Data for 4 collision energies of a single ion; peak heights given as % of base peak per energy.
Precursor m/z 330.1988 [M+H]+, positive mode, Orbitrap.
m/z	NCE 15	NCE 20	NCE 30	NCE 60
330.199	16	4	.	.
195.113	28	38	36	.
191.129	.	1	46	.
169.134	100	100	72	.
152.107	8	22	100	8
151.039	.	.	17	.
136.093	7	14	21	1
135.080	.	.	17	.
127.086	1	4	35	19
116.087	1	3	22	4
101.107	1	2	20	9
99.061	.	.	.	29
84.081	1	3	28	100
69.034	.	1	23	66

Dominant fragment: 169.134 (C9H17N2O+) at low energy, 84.081 (C5H10N+) at high energy.
Neutral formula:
C16H25F2N3O2
Predicted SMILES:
O=C(NC1CCN(C(=O)C2CC2)CC1)NC1CCC(F)(F)CC1
